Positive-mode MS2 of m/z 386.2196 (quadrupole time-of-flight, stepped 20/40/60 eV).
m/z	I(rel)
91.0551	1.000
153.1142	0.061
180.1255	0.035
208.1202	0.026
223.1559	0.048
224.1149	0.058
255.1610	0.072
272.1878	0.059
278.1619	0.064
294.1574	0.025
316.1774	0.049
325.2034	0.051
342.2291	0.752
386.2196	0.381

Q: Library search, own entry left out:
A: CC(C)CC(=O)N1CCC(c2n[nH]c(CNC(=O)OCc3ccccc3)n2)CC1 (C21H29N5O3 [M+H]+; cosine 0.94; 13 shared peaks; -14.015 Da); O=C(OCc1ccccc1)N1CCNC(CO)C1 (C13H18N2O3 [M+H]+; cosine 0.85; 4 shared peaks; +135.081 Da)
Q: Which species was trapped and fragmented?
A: [M+H]+
Q: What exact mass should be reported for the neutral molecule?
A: 385.2114
Q: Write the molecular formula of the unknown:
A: C20H27N5O3
Q: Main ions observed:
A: 342.2291 C19H28N5O+, 278.1619 C13H20N5O2+, 255.1610 C15H19N4+, 153.1142 C7H13N4+, 91.0551 C7H7+
Q: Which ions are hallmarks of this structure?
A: 91.0551 = benzyl/tropylium
Q: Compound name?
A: benzyl N-{[3-(1-butanoylpiperidin-4-yl)-1H-1,2,4-triazol-5-yl]methyl}carbamate
Q: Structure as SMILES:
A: CCCC(=O)N1CCC(c2n[nH]c(CNC(=O)OCc3ccccc3)n2)CC1
